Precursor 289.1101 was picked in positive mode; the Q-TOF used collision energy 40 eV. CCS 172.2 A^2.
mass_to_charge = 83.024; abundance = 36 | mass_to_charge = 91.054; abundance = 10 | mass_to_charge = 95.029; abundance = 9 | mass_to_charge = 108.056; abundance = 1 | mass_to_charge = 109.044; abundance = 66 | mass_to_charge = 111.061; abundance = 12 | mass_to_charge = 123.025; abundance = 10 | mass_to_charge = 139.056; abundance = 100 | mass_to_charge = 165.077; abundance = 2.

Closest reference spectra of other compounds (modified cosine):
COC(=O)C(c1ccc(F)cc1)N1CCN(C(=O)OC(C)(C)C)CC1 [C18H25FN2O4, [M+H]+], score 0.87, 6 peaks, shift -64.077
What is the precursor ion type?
[M+H]+
Neutral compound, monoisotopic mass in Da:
288.1023
Proposed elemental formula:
C14H13FN4O2
Which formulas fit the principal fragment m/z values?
139.056 C8H8FO+; 123.025 C7H4FO+; 111.061 C7H8F+; 109.044 C7H6F+; 83.024 C3H3N2O+
Candidate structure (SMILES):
O(C)C(c1ccc(F)cc1)c1noc(-c2ccnn2C)n1
